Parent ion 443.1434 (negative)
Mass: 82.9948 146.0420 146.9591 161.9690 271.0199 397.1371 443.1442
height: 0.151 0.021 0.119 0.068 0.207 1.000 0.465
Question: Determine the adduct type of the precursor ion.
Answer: [M+HCOO]-
Question: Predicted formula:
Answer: C17H26N4O3S2
Question: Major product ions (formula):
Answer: 397.1371 C17H25N4O3S2-; 161.9690 C4H4NO2S2-; 146.9591 C4H3O2S2-; 82.9948 C4H3S-
Question: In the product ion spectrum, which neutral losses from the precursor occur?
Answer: CH2O2 (formic acid from the adduct) to 397.1371
Question: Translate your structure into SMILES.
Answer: O=C(NCC1CCN(S(=O)(=O)c2cccs2)C1)N1CCN2CCC1CC2
Question: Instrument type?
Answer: Bruker timsTOF Pro 2
Question: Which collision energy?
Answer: 20/40/60 eV combined
Question: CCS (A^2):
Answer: 210.0
